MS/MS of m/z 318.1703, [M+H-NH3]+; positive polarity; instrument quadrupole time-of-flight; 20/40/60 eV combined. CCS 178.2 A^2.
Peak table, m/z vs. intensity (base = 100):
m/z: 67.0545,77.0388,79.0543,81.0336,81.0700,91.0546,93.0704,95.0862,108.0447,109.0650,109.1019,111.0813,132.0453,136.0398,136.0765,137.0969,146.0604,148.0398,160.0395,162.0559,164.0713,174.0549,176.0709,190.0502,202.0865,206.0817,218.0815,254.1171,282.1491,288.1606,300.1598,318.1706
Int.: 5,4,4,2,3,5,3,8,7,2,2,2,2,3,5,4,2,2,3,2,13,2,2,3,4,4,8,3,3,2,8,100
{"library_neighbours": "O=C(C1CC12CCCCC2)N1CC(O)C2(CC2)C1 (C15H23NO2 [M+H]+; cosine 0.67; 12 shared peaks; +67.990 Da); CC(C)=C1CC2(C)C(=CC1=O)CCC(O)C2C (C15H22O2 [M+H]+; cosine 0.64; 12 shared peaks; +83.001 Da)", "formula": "C18H26N2O4", "precursor_ion": "C18H24NO4+", "fragments": "300.1598 C18H22NO3+; 218.0815 C12H12NO3+; 164.0713 C9H10NO2+", "neutral_losses": "H2O (water) to 300.1598", "groups": "amide; benzene ring", "smiles": "CCOc1ccc(NC(=O)CCCC2CCOCC2)c(C(N)=O)c1", "name": "5-ethoxy-2-[4-(oxan-4-yl)butanamido]benzamide"}
